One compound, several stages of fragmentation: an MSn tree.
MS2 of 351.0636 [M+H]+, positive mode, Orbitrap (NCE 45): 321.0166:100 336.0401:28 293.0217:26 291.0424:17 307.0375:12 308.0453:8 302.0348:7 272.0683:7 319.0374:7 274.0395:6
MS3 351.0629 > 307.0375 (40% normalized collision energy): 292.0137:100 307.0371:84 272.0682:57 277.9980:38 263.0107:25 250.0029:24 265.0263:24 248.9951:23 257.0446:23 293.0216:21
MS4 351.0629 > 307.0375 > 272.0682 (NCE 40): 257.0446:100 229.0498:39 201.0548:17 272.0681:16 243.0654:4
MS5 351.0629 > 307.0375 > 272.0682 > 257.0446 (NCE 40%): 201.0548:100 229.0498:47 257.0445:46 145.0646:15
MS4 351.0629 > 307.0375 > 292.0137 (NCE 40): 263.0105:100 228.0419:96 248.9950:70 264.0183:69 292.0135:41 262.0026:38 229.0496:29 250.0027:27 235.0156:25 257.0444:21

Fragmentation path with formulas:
C17H16ClO6+ -(C2H4O)-> C15H12ClO5+ -(Cl)-> C15H12O5+ -(CH3)-> C14H9O5+
C17H16ClO6+ -(C2H4O)-> C15H12ClO5+ -(CH3)-> C14H9ClO5+
Write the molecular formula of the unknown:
C17H15ClO6
Is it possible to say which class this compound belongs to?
Benzofurans
Pathway, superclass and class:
Polyketides / Aromatic polyketides
Output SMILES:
COC1=CC(=O)C=C(C)C12Oc1c(Cl)c(OC)cc(OC)c1C2=O
Exam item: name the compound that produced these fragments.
Dehydrogriseofulvin
Organisms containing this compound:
Penicillium concentricum
